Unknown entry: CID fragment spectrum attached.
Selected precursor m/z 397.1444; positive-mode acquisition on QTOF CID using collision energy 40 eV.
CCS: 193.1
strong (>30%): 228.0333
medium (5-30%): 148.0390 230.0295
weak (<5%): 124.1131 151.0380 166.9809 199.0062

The [M+H]+ assignment implies a neutral mass of 397.1444 - 1.0073 = 396.1371 Da.
Of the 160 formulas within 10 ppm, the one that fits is C18H24N2O6S (+4.1 ppm, RDBE 8).
Assign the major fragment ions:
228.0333 C9H10NO4S+, loss of C9H15NO2
148.0390 C8H6NO2+, loss of C10H19NO4S
124.1131 C8H14N+, loss of C10H11NO6S
Substructure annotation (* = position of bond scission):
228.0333 *C(=O)c1ccc(OC)c(S(=O)(=O)NC)c1
124.1131 *C1CC2CCCCC2N1*
Structure: CNS(=O)(=O)c1cc(C(=O)N2C(C(=O)O)CC3CCCCC32)ccc1OC (C18H24N2O6S).
FYI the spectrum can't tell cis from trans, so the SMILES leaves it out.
